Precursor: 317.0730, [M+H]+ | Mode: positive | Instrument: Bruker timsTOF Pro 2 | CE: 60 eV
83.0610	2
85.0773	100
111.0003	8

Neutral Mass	316.0648
Formula	C13H17ClN2O3S
Precursor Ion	C13H18ClN2O3S+
Smiles	CCC(=O)N1CCN(S(=O)(=O)c2cccc(Cl)c2)CC1
